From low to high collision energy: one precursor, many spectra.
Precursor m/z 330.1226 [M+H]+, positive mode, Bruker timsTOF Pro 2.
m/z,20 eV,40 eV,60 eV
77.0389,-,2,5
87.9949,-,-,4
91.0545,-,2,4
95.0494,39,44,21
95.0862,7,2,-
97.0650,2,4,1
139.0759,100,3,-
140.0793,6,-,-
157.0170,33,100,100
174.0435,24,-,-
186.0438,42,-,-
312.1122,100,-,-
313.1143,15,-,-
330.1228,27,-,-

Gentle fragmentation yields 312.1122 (C14H19ClN3O3+) as the main ion, while stronger fragmentation makes 157.0170 (C6H6ClN2O+) the main ion.
FRAGMENTS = 312.1122 C14H19ClN3O3+; 186.0438 C7H9ClN3O+; 174.0435 C6H9ClN3O+; 157.0170 C6H6ClN2O+; 139.0759 C8H11O2+; 95.0494 C6H7O+
FORMULA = C14H20ClN3O4
SMILES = Cc1c(Cl)c(C(=O)NCC(C(=O)O)C2CCOCC2)nn1C
